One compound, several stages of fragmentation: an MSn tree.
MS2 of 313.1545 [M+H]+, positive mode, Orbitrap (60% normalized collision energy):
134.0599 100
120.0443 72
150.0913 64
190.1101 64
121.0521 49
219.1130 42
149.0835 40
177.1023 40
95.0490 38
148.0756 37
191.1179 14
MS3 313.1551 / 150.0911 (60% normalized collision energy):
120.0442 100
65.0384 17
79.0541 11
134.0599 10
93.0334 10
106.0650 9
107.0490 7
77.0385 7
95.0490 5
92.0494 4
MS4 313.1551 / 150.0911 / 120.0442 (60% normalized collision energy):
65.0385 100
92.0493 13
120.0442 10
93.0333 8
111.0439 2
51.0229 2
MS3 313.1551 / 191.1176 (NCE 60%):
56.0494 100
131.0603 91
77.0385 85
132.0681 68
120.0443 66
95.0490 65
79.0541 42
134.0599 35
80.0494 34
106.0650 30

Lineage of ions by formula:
C18H21N2O3+, minus C9H9NO2 gives C9H12NO+, minus C2H6 gives C7H6NO+
C18H21N2O3+, minus C7H6O2 gives C11H15N2O+
formula: C18H20N2O3
smiles: COc1ccccc1N1CCN(C(=O)Oc2ccccc2)CC1
